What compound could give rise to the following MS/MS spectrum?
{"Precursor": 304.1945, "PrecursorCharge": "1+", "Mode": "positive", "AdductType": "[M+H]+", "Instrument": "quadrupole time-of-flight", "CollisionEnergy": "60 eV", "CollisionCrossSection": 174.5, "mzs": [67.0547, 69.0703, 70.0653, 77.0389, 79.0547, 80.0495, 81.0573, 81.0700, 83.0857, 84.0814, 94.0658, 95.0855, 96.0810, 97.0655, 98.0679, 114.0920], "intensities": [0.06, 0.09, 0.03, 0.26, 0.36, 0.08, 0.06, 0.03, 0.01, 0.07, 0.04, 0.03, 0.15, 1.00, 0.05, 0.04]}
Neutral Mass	303.1868
Precursor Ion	C15H30NO3S+
Fragments	97.0655 C6H9O+, 96.0810 C6H10N+, 79.0547 C6H7+, 77.0389 C6H5+, 69.0703 C5H9+
Formula	C15H29NO3S
Rdbe	2
Groups	secondary amine
Smiles	CC1CCC(NCC2(S(C)(=O)=O)CCOCC2)CC1C
